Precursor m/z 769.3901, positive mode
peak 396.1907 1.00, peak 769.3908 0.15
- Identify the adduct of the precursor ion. [2M+Na]+
- Elemental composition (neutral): C20H27N3O4
- How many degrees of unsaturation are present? 9
- MS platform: Bruker timsTOF Pro 2
- Collision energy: 20 eV
- Collision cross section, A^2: 265.3
